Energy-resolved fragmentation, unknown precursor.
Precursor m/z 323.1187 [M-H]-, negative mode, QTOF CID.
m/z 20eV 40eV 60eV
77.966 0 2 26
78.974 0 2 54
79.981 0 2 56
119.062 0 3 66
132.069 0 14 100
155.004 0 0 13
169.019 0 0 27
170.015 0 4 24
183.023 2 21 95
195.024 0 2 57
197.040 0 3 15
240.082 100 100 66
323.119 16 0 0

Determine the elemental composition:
C14H20N4O3S
Annotated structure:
NS(=O)(=O)c1ccc(N2CCN(C(=O)NC3CC3)CC2)cc1
